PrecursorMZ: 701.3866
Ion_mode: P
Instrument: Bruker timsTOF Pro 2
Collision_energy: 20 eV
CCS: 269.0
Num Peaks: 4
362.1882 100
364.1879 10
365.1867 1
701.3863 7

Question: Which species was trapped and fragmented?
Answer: [2M+Na]+
Question: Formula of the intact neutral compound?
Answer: C17H29N3O2S
Question: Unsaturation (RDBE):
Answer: 5
